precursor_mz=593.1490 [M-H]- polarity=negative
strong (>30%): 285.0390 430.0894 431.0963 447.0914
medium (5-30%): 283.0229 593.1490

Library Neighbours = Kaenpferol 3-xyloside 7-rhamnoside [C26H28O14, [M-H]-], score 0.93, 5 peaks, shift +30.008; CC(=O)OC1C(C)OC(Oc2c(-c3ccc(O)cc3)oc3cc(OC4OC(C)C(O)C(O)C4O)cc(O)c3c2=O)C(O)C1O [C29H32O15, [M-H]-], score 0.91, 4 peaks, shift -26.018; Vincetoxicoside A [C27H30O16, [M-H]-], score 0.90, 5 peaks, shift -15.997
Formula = C27H30O15
Neutral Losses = C6H10O4 (an anhydro-deoxyhexose) to 447.0914, C6H10O5 (an anhydrohexose) to 431.0963
Class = Flavonoid glycosides
Groups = phenol; alcohol; glycoside; benzene ring
Smiles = CC1OC(Oc2cc(O)c3c(=O)c(OC4OC(CO)C(O)C(O)C4O)c(-c4ccc(O)cc4)oc3c2)C(O)C(O)C1O
Instrument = Orbitrap ID-X
Collision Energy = NCE 30
